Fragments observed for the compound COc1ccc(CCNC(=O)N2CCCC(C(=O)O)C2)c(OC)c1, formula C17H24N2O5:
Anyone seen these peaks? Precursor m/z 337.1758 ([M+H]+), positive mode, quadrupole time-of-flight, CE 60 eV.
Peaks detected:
peakList = {
    84.0817: 100,
    105.0704: 39,
    103.0547: 29,
    165.0918: 22,
    77.0395: 21,
    79.0552: 20,
    150.0682: 16,
    135.0811: 11,
    91.0549: 11,
    120.0577: 11,
    112.0766: 10,
    118.0421: 4,
    149.0602: 4,
    119.0493: 4,
    128.0715: 4,
    133.0656: 3
}
